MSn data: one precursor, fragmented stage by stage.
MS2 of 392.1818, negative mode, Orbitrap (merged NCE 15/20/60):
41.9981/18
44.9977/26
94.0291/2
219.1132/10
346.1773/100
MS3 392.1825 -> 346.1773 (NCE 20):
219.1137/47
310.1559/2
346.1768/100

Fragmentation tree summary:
C19H26N3O6- -(CH2O2)-> C18H24N3O4-
Q: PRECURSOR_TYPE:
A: [M+HCOO]-
Q: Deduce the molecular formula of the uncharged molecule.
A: C18H25N3O4
Q: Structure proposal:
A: NC(=O)C1(O)CCN(C(=O)c2ccnc(OC3CCCCC3)c2)CC1
